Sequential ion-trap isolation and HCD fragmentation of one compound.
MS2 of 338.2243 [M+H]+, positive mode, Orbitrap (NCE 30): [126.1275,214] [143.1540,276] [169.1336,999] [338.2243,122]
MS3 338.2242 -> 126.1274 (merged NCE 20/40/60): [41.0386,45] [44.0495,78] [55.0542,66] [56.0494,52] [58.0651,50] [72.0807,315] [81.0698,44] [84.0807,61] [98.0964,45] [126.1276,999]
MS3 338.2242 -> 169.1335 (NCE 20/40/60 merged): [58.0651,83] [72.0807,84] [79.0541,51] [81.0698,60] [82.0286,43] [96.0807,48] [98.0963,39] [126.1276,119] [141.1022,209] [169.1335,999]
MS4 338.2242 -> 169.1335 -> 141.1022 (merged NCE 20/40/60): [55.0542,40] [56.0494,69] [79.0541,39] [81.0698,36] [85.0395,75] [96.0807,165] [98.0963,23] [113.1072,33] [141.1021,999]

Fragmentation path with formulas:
C18H29FN3O2+ -(C10H13FN2O2)-> C8H16N+
C18H29FN3O2+ -(C9H12FNO)-> C9H17N2O+ -(C2H4)-> C7H13N2O+
Question: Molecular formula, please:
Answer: C18H28FN3O2
Question: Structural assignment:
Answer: CCN1CCCCC1CNC(=O)NCC(CO)c1ccc(F)cc1
